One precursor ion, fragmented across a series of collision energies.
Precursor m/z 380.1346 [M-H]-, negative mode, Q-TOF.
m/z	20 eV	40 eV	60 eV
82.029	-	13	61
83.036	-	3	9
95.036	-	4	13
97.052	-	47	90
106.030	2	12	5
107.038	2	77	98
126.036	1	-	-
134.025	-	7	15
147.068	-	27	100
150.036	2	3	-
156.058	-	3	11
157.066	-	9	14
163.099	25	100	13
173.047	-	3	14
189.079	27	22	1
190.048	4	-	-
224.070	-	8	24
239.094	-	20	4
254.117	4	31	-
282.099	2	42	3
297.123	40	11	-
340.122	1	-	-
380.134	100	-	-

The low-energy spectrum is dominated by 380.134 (C17H17F3N5O2-), the high-energy spectrum by 147.068 (C7H7N4-).
Q: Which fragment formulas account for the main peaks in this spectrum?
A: 297.123 C15H16F3N2O-; 282.099 C14H12N5O2-; 239.094 C13H11N4O-; 224.070 C12H9F3N-; 189.079 C9H9N4O-; 173.047 C8H5N4O-; 163.099 C8H11N4-; 147.068 C7H7N4-
Q: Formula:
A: C17H18F3N5O2
Q: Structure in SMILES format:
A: CC1=C(C(=O)Nc2ccc(OCC(F)(F)F)cc2)C(C)n2ncnc2N1C
Q: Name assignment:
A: 4,5,7-trimethyl-N-[4-(2,2,2-trifluoroethoxy)phenyl]-4H,7H-[1,2,4]triazolo[1,5-a]pyrimidine-6-carboxamide
